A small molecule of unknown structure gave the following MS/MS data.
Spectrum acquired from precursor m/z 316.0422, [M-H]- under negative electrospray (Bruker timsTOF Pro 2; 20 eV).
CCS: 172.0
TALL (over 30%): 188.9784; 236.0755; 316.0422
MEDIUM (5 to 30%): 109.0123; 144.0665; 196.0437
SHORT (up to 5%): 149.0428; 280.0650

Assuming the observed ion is [M-H]-, M is 316.0422 + 1.0073 = 317.0495 Da.
Formula: C13H16ClNO4S, +2.0 ppm, RDBE 6 (one of 72 candidates at 10 ppm).
The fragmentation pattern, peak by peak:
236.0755 C12H14NO2S-, loss of CHClO2
196.0437 C9H10NO2S-, loss of C4H5ClO2
144.0665 C6H10NO3-, loss of C7H5ClOS
109.0123 C6H5S-, loss of C7H10ClNO4
Structural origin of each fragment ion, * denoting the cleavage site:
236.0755 *CC1CN(C(=O)CCc2ccc(*)s2)CCO1
144.0665 *N1CCOC(CC(=O)O)C1
109.0123 *CCc1ccc(*)s1
Best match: O=C(O)CC1CN(C(=O)CCc2ccc(Cl)s2)CCO1 [C13H16ClNO4S]
